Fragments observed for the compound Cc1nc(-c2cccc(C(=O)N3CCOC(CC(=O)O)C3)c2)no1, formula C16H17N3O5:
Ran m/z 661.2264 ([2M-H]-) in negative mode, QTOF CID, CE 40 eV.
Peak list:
Dominant [30-100%]: 330.110. Intermediate [5-30%]: 161.037 / 203.045. Minor [0-5%]: 227.082.
